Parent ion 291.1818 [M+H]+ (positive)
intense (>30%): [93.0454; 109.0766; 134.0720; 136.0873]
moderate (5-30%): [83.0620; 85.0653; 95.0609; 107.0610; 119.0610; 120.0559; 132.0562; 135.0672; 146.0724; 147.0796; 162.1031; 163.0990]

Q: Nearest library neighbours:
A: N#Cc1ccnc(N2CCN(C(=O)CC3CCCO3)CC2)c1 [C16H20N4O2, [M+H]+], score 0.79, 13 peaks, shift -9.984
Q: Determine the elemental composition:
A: C15H22N4O2
Q: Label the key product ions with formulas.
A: 163.0990 C8H11N4+, 136.0873 C7H10N3+, 134.0720 C7H8N3+, 109.0766 C6H9N2+, 93.0454 C5H5N2+
Q: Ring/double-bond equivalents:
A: 7
Q: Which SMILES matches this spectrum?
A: COC(C(=O)N1CCN(c2nccnc2C)CC1)C1CC1
Q: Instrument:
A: Bruker timsTOF Pro 2
Q: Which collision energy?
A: 60 eV
Q: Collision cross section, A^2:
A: 167.5
